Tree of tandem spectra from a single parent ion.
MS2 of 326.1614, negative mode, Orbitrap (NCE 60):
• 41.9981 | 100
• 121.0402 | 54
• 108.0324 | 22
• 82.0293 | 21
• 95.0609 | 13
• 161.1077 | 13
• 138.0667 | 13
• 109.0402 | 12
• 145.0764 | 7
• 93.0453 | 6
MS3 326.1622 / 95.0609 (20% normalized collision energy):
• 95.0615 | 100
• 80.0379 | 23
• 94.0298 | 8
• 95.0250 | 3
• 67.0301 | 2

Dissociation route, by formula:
C17H20N5O2-, minus C12H13N3O2 gives C5H7N2-
Adduct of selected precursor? [M-H]-
What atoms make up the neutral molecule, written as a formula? C17H21N5O2
Connectivity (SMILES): Cn1nccc1C12CCC(C1)C2C(=O)NCCc1cnc(=O)[nH]c1
